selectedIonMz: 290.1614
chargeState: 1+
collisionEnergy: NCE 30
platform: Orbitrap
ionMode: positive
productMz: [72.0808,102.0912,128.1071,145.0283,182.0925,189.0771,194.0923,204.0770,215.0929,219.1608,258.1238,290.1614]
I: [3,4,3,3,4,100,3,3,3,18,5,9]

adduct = [M+H]+
precursor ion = C14H20N5O2+
formula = C14H19N5O2
groups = methoxy; tertiary amine; pyridine; piperazine; pyrimidine
smiles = COCCN1CCN(c2nccc3c(=O)[nH]cnc23)CC1
